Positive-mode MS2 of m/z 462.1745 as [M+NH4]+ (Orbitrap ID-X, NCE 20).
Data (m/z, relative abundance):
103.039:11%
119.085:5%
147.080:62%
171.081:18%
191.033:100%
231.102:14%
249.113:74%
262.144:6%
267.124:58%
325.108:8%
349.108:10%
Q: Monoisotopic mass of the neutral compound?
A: 444.1407
Q: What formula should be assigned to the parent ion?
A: C24H29FNO5S+
Q: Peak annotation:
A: 267.124 C14H19O5+, 191.033 C11H8FS+, 147.080 C10H11O+
Q: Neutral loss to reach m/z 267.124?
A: C10H10FNS
Q: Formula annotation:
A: C24H25FO5S
Q: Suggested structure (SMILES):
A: Cc1ccc(C2OC(CO)C(O)C(O)C2O)cc1Cc1ccc(-c2ccc(F)cc2)s1
Q: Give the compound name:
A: Canagliflozin
